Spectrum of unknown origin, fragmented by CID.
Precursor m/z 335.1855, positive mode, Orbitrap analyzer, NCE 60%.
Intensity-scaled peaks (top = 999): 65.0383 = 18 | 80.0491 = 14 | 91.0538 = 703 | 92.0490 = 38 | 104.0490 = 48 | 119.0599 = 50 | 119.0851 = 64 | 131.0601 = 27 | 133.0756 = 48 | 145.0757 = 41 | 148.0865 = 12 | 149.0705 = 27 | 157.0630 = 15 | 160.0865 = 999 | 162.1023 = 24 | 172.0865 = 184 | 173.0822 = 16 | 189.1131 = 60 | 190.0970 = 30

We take [M+H]+, so the intact neutral weighs 335.1855 - 1.0073 = 334.1782 Da.
Accurate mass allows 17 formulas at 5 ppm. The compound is C20H22N4O (-3.4 ppm, 12 rings plus double bonds).
Explaining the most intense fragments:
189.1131 C10H13N4+, loss of C10H10O
172.0865 C10H10N3+, loss of C10H13NO
160.0865 C9H10N3+, loss of C11H13NO
119.0851 C9H11+, loss of C11H12N4O
91.0538 C7H7+, loss of C13H16N4O; benzyl/tropylium
Substructures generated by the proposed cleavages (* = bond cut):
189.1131 *N1CCc2c(cnc3cc(C)nn23)C1
172.0865 *CCc1c(C*)cnc2cc(C)nn12
119.0851 *C(CC)c1ccccc1
91.0538 *C(*)c1ccccc1
The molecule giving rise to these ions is CCC(C(=O)N1CCc2c(cnc3cc(C)nn23)C1)c1ccccc1 (C20H22N4O).
